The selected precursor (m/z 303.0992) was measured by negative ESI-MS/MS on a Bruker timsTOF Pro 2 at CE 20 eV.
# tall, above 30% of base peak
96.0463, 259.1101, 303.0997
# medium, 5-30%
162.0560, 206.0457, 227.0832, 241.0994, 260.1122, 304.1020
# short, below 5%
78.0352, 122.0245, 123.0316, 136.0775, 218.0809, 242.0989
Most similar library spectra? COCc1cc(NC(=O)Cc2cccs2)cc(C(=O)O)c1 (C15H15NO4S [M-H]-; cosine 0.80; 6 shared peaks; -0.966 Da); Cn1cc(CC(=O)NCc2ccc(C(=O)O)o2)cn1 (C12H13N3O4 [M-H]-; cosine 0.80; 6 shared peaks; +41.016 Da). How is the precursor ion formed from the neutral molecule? [M-H]-. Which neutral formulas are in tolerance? C7H18ClFN6O4 (+0.9 ppm), C15H16N2O5 (+1.8 ppm), C8H13F5N6O (-2.1 ppm), C16H17FN2OS (+6.3 ppm), C15H17ClN4O (-8.6 ppm); 49 CHNOPSFCl formulas within 10 ppm. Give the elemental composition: C15H16N2O5. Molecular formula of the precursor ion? C15H15N2O5-. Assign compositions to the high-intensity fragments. 259.1101 C14H15N2O3-, 241.0994 C14H13N2O2-, 206.0457 C10H8NO4-, 162.0560 C9H8NO2-, 96.0463 C5H6NO-. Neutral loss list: CO2 (carbon dioxide) to 259.1101. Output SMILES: c1(C(=O)Nc2cc(COC)cc(C(=O)O)c2)oc(C)nc1C.
